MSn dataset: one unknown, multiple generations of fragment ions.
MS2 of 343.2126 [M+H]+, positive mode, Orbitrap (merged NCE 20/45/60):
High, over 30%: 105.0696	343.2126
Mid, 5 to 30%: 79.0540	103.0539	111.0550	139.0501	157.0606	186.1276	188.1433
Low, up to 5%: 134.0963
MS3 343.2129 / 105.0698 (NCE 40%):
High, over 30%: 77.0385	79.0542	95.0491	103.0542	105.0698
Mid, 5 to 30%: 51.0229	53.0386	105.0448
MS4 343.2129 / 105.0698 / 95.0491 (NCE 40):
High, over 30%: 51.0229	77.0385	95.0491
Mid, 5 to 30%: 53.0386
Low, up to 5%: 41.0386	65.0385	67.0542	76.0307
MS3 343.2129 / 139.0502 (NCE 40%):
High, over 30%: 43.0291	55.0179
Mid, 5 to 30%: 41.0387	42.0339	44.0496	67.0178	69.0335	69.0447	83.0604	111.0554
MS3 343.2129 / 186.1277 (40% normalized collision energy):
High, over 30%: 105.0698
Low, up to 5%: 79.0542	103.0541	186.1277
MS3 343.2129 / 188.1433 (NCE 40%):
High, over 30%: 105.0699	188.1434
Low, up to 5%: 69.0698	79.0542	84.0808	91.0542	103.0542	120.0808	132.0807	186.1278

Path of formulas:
C19H27N4O2+, minus C11H18N4O2 gives C8H9+
C19H27N4O2+, minus C13H20N2 gives C6H7N2O2+
C19H27N4O2+, minus C6H11N3O2 gives C13H16N+
C19H27N4O2+, minus C6H9N3O2 gives C13H18N+
1. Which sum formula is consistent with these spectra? C19H26N4O2
2. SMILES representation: CN1N=C(C(=O)NCC2CCN(CCc3ccccc3)C2)CCC1=O
